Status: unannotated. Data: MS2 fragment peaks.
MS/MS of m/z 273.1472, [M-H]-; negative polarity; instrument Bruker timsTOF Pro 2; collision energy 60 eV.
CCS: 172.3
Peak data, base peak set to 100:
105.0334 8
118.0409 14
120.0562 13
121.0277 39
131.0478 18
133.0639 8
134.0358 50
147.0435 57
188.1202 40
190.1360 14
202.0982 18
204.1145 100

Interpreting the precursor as [M-H]- gives M = 273.1472 + 1.0073, i.e. 274.1545 Da.
With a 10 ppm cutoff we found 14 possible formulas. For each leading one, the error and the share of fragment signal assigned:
C15H21F3O +0.1 ppm, 86%
C13H18N6O +1.0 ppm, 100%
C12H22N2O5 +5.9 ppm, 84%
C13H18N6O is favoured by the fragmentation data (+1.0 ppm; RDBE 8).
Fragment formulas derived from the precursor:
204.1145 C11H14N3O-, loss of C2H3N3
190.1360 C11H16N3-, loss of C2HN3O
188.1202 C11H14N3-, loss of C2H3N3O
147.0435 C5H3N6-, loss of C8H14O
134.0358 C6H4N3O-, loss of C7H13N3
120.0562 C6H6N3-, loss of C7H11N3O
118.0409 C6H4N3-, loss of C7H13N3O
Record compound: N-(5-cycloheptyl-1H-pyrazol-3-yl)-1H-1,2,3-triazole-4-carboxamide [C13H18N6O] O=C(Nc1cc(C2CCCCCC2)[nH]n1)c1c[nH]nn1
